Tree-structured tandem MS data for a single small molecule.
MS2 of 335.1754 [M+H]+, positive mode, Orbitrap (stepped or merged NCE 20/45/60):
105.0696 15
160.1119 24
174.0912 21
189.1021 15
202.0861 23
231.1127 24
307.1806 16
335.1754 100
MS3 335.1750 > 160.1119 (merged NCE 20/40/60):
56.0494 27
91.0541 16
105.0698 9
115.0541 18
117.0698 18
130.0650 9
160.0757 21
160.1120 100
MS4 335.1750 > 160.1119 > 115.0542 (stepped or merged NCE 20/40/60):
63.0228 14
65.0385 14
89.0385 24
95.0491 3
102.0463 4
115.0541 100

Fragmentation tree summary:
C21H23N2O2+ -(C10H9NO2)-> C11H14N+ -(C2H7N)-> C9H7+
Formula: C21H22N2O2. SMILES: c1(C)ccc(N2C(=O)CC(N3CCc4ccccc4C3)C2=O)cc1C.
